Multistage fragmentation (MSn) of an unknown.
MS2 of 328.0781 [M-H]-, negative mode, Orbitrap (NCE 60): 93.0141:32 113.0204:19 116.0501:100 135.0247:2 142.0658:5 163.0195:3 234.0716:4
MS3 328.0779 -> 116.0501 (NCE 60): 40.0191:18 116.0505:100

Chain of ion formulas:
C18H12F2NO3- -(C10H6F2O3)-> C8H6N-
Question: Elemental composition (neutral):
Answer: C18H13F2NO3
Question: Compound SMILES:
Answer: O=C(CC(C(=O)O)c1c[nH]c2ccccc12)c1ccc(F)cc1F
Question: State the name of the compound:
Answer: Mitochonic acid 5
